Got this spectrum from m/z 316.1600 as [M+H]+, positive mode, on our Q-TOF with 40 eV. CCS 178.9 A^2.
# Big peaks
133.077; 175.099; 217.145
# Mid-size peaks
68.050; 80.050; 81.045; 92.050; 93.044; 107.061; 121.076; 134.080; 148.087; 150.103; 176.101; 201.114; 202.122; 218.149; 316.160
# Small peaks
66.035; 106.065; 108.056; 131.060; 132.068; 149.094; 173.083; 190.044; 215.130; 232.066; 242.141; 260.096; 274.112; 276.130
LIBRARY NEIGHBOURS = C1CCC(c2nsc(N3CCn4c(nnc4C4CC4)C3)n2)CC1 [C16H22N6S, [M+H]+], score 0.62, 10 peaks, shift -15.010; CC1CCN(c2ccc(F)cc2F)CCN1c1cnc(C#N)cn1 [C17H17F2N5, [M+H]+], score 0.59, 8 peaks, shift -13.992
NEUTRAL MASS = 315.1518
FORMULA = C16H21N5S
PRECURSOR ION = C16H22N5S+
FRAGMENTS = 274.112 C13H16N5S+; 232.066 C10H10N5S+; 150.103 C8H12N3+; 148.087 C8H10N3+; 133.077 C8H9N2+; 121.076 C7H9N2+; 107.061 C6H7N2+; 93.044 C5H5N2+
GROUPS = pyrimidine
SMILES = c1(Sc2nnc(C(C)C)n2C2CC2)cc(C)nc(C2CC2)n1
